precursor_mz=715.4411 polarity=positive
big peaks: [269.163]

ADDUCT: [2M+Na]+
FORMULA: C20H30N2O3
RDBE: 7
SMILES: Cc1ccc(C2CC(C)N(C(=O)CN(C)C(=O)OC(C)(C)C)C2)cc1
NAME: tert-butyl N-methyl-N-{2-[2-methyl-4-(4-methylphenyl)pyrrolidin-1-yl]-2-oxoethyl}carbamate
INSTRUMENT: Bruker timsTOF Pro 2
COLLISION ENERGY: 60 eV
CCS: 276.1
